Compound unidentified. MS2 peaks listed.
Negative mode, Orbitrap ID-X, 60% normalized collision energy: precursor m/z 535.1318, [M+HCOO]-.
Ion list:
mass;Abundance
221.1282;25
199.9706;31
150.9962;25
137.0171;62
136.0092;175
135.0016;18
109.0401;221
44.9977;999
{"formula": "C22H26N4O5S2", "smiles": "O=S(=O)(c1cc(-c2noc(C3CC3)n2)sc1C)N1CCC(C(=O)NCc2ccc(C)o2)CC1"}
